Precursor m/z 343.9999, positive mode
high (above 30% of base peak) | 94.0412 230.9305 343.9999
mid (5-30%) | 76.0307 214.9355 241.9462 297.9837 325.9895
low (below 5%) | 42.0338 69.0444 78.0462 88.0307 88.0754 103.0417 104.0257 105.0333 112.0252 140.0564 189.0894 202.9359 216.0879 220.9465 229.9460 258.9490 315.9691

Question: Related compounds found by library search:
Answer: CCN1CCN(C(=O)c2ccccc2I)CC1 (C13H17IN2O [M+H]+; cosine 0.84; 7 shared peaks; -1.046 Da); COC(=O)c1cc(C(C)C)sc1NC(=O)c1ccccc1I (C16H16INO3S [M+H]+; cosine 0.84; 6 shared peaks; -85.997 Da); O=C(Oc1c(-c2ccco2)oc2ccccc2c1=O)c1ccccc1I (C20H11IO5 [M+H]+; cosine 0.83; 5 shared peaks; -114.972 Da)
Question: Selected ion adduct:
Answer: [M+H]+
Question: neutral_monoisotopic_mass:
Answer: 342.9930
Question: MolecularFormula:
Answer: C10H10IN5O
Question: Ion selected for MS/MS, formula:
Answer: C10H11IN5O+
Question: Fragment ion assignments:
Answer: 325.9895 C10H9IN5+; 230.9305 C7H4IO+; 214.9355 C7H4I+; 140.0564 C4H6N5O+; 76.0307 C6H4+
Question: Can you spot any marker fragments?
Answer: 105.0333 = benzoyl
Question: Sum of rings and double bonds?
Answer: 8
Question: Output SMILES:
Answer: CCn1nnc(NC(=O)c2ccccc2I)n1
Question: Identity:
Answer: N-(2-ethyl-2H-tetrazol-5-yl)-2-iodobenzamide
Question: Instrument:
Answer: Orbitrap ID-X
Question: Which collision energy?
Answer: NCE 20/30/60 merged
